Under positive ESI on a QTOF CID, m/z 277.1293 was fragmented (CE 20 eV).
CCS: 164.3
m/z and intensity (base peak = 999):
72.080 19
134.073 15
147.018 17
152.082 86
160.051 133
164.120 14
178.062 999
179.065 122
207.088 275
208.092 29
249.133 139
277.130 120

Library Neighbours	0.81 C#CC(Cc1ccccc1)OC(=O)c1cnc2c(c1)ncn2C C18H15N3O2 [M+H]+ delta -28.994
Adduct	[M+H-NH3]+
Candidate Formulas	C13H19N5O3 (-0.7 ppm), C13H27NO2S2 (+0.9 ppm), C8H20ClN9O (+2.2 ppm), C12H23NO7 (+3.8 ppm), C11H16FN9 (-9.2 ppm); 13 CHNOPSFCl formulas within 10 ppm
Formula	C13H19N5O3
Neutral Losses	CO (carbon monoxide) to 249.133
Smiles	CNC(=O)c1cccc(NC(=O)NCC(C)(C)C(N)=O)n1
